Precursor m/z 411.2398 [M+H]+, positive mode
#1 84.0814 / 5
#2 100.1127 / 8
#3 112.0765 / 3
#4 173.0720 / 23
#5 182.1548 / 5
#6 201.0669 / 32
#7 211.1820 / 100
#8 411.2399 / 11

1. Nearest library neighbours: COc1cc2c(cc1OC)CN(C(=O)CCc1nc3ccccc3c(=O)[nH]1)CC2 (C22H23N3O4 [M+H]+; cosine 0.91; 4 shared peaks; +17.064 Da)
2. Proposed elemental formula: C23H30N4O3
3. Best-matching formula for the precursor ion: C23H31N4O3+
4. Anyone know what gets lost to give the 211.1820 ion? C11H8N2O2
5. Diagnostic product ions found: 84.0814 = tetrahydropyridinium (piperidine type)
6. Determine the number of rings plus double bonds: 11
7. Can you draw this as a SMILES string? O=C(CCc1nc2ccccc2c(=O)[nH]1)N1CCC(C(=O)N2CCCCCC2)CC1
8. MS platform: Bruker timsTOF Pro 2
9. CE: 20/40/60 eV combined
10. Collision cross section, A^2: 197.0
